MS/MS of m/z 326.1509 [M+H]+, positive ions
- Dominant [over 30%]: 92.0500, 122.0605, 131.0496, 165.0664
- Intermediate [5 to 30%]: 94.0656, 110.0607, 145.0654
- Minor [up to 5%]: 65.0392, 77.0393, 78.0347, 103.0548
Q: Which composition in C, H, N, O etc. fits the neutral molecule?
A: C18H19N3O3
Q: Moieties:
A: methoxy; urea; benzene ring; pyridine; furan
Q: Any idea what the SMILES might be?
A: COc1ncccc1CNC(=O)N(C)Cc1cc2ccccc2o1
Q: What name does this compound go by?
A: 3-[(1-benzofuran-2-yl)methyl]-1-[(2-methoxypyridin-3-yl)methyl]-3-methylurea
Q: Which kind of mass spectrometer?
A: Bruker timsTOF Pro 2
Q: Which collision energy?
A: 40 eV
Q: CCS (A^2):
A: 175.5
